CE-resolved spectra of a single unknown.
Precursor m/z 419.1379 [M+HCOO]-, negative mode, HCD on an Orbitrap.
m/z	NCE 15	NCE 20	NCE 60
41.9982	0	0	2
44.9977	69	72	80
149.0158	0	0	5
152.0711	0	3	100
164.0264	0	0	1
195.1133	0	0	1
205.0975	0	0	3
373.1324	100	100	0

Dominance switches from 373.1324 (C20H22ClN2O3-) to 152.0711 (C8H10NO2-) across the collision energy range.
- What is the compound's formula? C20H23ClN2O3
- What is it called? N-(5-chloro-2,3-dihydro-1H-inden-1-yl)-2-(1,3-dioxo-octahydro-1H-isoindol-2-yl)propanamide
- Candidate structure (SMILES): CC(C(=O)NC1CCc2cc(Cl)ccc21)N1C(=O)C2CCCCC2C1=O
